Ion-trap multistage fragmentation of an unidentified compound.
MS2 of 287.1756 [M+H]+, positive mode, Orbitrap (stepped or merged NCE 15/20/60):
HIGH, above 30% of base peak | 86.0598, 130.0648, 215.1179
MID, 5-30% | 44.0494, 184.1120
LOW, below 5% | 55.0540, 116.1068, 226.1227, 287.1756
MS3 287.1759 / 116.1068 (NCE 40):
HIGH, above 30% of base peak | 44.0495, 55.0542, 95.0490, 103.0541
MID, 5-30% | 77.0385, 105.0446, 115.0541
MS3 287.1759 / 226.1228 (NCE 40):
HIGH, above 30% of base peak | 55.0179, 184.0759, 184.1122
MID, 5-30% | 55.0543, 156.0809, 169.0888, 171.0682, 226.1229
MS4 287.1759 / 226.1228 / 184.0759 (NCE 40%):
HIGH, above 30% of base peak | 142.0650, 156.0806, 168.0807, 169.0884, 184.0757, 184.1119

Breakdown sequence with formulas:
C17H23N2O2+, minus C11H9NO gives C6H14NO+
C17H23N2O2+, minus C2H7NO gives C15H16NO+, minus C3H6 gives C12H10NO+
Formula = C17H22N2O2
Smiles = C=C(C)COCCNC(=O)CCc1c[nH]c2ccccc12
